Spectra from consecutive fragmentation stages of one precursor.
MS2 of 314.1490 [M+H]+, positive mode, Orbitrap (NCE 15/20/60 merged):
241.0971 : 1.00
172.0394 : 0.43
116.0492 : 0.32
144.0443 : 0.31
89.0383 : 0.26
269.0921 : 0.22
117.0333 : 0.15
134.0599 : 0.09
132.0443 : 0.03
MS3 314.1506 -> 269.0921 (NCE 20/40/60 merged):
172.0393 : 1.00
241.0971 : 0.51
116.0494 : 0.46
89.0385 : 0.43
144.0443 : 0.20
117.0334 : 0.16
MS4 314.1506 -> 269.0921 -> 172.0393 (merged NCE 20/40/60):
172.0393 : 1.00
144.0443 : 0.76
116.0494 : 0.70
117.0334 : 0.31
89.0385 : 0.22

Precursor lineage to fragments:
C17H20N3O3+ -(C2H7N)-> C15H13N2O3+ -(C5H7NO)-> C10H6NO2+
1. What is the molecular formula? C17H19N3O3
2. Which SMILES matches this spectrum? CN(C)C(=O)C1CCCN1C(=O)c1ocnc1-c1ccccc1
